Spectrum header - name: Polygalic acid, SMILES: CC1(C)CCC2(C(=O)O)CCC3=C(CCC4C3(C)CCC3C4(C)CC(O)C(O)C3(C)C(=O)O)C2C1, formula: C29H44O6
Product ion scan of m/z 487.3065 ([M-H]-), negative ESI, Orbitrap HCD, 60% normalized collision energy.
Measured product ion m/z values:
+++ [> 30 %] at m/z 395.2574 [C26H35O3-], 411.2889 [C27H39O3-], 423.2886 [C28H39O3-], 469.2946 [C29H41O5-].
++ [5–30 %] at m/z 58.0055 [C2H2O2-], 75.0082, 335.2366 [C24H31O-], 351.2675 [C25H35O-], 381.3147 [C27H41O-], 407.2557 [C27H35O3-], 425.3040 [C28H41O3-], 441.2993 [C28H41O4-], 487.3047 [C29H43O6-].
+ [≤ 5 %] at m/z 83.0499 [C5H7O-], 439.2820 [C28H39O4-].
